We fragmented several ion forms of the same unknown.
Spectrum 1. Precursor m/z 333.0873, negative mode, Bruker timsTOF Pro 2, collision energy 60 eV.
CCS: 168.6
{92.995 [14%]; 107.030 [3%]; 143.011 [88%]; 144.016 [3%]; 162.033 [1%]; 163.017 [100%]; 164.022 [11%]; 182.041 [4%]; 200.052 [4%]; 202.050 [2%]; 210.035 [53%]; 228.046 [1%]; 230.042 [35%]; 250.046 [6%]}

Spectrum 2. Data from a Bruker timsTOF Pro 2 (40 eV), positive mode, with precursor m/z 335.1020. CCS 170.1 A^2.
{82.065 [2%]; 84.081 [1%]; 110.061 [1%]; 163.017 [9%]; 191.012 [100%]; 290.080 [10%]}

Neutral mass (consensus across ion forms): 334.0946 from 333.0873 as [M-H]-; 334.0947 from 335.1020 as [M+H]+
{"formula": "C14H14F4N2O3", "fragments": "from the [M+H]+ precursor, 290.080 C13H12F4NO2+, 191.012 C8H3F4O+, 163.017 C7H3F4+", "smiles": "NC(=O)C1(O)CCCN(C(=O)c2cc(F)cc(C(F)(F)F)c2)C1"}
